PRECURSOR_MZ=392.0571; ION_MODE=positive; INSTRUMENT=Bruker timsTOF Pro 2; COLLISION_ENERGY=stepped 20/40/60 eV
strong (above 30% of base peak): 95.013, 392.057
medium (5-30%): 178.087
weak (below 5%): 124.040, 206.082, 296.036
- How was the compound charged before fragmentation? [M+H]+
- Formula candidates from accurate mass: C11H14ClF4N5O2S (+1.4 ppm), C18H15Cl2N3O3 (+2.0 ppm), C10H13ClF3N5O6 (-2.1 ppm), C11H22NO8PS2 (-6.7 ppm), C11H20Cl2N3O6P (+8.0 ppm); 186 CHNOPSFCl formulas within 10 ppm
- Give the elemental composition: C18H15Cl2N3O3
- Which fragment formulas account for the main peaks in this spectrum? 178.087 C10H12NO2+, 95.013 C5H3O2+
- Proposed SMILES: O=C(c1ccoc1)N1CCC(c2nc(-c3c(Cl)cccc3Cl)no2)CC1
